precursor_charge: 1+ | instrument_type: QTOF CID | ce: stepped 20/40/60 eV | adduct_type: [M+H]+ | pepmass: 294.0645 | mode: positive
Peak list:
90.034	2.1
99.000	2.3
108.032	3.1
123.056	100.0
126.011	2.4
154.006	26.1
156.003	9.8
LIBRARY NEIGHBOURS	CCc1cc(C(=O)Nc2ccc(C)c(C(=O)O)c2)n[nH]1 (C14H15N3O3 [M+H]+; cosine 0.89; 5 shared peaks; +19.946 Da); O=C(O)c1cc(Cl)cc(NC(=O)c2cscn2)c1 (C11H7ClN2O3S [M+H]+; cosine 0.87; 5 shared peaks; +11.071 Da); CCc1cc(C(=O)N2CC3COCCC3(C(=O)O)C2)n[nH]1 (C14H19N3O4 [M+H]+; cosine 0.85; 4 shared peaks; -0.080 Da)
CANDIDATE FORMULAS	C13H12ClN3O3 (+1.7 ppm), C8H17F2NO4S2 (+1.8 ppm), C19H7N3O (-5.8 ppm), C8H18ClF2N3S2 (-9.0 ppm), C16H8FN3O2 (-9.7 ppm); 52 CHNOPSFCl formulas within 10 ppm
FORMULA	C13H12ClN3O3
FRAGMENTS	154.006 C7H5ClNO+; 123.056 C6H7N2O+
SMILES	CCc1cc(C(=O)Nc2ccc(C(=O)O)c(Cl)c2)n[nH]1
NAME	2-chloro-4-(5-ethyl-1H-pyrazole-3-amido)benzoic acid
